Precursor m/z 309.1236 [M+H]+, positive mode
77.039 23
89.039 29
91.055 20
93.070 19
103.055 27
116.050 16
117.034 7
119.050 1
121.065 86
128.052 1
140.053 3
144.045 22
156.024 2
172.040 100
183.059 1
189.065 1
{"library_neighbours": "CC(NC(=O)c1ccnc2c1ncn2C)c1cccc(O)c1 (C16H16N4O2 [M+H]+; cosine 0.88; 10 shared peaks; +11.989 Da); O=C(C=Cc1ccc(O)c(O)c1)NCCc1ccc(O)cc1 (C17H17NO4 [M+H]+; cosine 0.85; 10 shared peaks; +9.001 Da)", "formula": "C18H16N2O3", "diagnostic_ions": "91.055 = benzyl/tropylium, 77.039 = phenyl", "smiles": "O=C(NCCc1ccc(O)cc1)c1ccc(-c2cnco2)cc1", "instrument": "Bruker timsTOF Pro 2", "collision_energy": "40 eV", "ccs": "176.4"}
